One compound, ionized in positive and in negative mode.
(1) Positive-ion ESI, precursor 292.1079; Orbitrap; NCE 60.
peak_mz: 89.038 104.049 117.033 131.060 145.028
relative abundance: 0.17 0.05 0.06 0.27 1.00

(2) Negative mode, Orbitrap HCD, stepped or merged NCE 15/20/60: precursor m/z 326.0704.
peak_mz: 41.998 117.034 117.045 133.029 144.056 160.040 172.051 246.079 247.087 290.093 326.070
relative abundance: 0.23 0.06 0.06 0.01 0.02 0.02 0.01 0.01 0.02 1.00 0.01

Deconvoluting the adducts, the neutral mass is 291.1006 from 292.1079 as [M+H]+, 291.1010 from 326.0704 as [M+Cl]-.
Formula: C17H13N3O2
Fragments: from the [M+H]+ precursor, 145.028 C9H5O2+; 131.060 C8H7N2+; 117.033 C8H5O+; 89.038 C7H5+
Smiles: O=C(NCc1nc2ccccc2[nH]1)c1coc2ccccc12
